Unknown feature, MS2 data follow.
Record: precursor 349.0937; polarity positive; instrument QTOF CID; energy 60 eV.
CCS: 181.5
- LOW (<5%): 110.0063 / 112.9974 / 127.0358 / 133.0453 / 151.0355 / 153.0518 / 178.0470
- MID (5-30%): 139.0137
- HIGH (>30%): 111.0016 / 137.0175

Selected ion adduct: [M+H]+. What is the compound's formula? C16H14F2N4OS. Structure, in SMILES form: O=C(NCc1cn2ccsc2n1)N1CCc2c(F)cc(F)cc2C1.
